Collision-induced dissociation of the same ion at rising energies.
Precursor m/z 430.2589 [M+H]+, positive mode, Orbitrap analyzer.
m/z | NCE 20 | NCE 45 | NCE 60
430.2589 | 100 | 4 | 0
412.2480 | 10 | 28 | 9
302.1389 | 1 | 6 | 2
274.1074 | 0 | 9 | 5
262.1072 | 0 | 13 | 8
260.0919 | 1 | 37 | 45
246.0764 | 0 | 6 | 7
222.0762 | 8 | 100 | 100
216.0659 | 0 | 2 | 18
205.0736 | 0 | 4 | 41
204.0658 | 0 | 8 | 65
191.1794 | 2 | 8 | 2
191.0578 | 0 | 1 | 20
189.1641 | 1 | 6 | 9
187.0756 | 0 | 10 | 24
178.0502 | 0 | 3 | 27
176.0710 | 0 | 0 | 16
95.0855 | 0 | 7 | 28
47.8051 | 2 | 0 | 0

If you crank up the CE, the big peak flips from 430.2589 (C25H36NO5+) to 222.0762 (C11H12NO4+).
Formula	C25H35NO5
Smiles	O=C1c2cc(O)c3c(c2CN1CCO)OC1(C3)C(C)CCC2C(C)(C)C(O)CCC21C
Name	Stachybotramide
